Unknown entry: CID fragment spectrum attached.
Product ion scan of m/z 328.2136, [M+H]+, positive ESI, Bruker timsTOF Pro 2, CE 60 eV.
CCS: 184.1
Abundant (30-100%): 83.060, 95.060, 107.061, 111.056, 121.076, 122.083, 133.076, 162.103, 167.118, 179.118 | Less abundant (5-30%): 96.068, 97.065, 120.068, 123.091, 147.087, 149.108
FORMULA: C18H25N5O
SMILES: Cc1cc(NCC2CCCOC2c2nccn2C)nc(C2CC2)n1
